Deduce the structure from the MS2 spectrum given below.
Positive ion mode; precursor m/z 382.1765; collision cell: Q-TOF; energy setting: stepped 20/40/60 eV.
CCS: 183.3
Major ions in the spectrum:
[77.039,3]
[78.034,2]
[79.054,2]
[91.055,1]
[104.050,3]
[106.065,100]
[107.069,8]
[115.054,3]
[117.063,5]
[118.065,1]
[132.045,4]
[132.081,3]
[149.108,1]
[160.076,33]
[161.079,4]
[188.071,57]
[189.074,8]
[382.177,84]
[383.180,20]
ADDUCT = [M+H]+
DIAGNOSTIC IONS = 77.039 = phenyl
FORMULA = C21H23N3O4
RDBE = 12
SMILES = CC(OC(=O)c1cccc(N2CCCC2=O)c1)C(=O)NCCc1ccncc1
NAME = 1-{[2-(pyridin-4-yl)ethyl]carbamoyl}ethyl 3-(2-oxopyrrolidin-1-yl)benzoate
